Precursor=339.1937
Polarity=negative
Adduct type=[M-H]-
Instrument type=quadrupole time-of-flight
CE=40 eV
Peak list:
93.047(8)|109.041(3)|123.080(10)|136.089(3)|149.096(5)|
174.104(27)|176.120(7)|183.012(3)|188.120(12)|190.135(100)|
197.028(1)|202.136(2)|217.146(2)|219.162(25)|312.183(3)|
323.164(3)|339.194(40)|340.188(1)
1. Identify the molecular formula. C18H24N6O
2. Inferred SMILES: Cc1ncncc1C(=O)N1CC(c2nc(C(C)C)n[nH]2)C(C2CC2)C1
